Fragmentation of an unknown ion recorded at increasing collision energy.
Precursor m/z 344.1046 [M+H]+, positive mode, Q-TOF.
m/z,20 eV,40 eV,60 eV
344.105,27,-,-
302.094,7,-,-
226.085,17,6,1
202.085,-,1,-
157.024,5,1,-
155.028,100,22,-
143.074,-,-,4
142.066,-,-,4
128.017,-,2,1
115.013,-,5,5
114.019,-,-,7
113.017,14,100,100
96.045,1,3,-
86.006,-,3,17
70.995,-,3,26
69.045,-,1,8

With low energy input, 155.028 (C6H7N2OS+) is the prominent product ion; with high energy input, 113.017 (C4H5N2S+) is.
Key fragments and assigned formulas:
155.028 C6H7N2OS+; 113.017 C4H5N2S+; 86.006 C3H4NS+
Based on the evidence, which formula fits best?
C15H16F3N3OS
Report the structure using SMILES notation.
CC(=O)Nc1nc(CNc2ccccc2CCC(F)(F)F)cs1
